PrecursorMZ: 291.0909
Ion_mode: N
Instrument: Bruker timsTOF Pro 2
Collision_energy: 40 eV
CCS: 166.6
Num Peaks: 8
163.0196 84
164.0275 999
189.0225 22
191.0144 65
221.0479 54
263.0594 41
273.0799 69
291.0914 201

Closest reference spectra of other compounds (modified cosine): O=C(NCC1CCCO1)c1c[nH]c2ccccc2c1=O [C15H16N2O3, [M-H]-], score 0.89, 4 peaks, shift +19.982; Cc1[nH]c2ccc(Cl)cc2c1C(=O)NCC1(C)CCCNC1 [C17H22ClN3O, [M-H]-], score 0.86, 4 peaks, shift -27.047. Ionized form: [M-H]-. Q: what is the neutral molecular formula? C15H17ClN2O2. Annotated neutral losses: H2O (water) to 273.0799. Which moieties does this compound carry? amide, alcohol, benzene ring, indole, pyrrolidine, aryl chloride. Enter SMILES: Cc1[nH]c2ccc(Cl)cc2c1C(=O)N1CCC(C)(O)C1.
